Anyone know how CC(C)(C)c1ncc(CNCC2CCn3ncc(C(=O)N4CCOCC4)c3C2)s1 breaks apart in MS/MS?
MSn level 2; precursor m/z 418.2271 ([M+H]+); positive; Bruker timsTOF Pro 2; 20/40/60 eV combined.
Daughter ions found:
over 30%: m/z 154.0690, 418.2276, 137.0425
5 to 30%: m/z 120.0811, 190.0980, 331.1585, 96.0811, 142.0689, 161.0713, 139.0437, 156.0660, 178.0978
up to 5%: m/z 127.0551, 93.0703, 97.0110, 77.0389, 79.0544
CCS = 197.0
